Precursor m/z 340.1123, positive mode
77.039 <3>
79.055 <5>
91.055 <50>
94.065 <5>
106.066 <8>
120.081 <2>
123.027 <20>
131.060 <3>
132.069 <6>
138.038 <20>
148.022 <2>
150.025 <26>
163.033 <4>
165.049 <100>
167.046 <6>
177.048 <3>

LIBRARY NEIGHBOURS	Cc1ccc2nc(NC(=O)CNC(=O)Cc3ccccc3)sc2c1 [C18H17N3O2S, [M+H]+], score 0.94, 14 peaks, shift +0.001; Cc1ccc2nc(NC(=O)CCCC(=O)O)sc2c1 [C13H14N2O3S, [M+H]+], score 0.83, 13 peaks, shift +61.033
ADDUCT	[M+H]+
FORMULA	C18H17N3O2S
FRAGMENTS	165.049 C8H9N2S+; 150.025 C7H6N2S+; 106.066 C7H8N+; 91.055 C7H7+; 79.055 C6H7+
GROUPS	amide; benzene ring; thiazole
SMILES	Cc1cccc2sc(NC(=O)CNC(=O)Cc3ccccc3)nc12
INSTRUMENT	Bruker timsTOF Pro 2
COLLISION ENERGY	60 eV
CCS	182.2
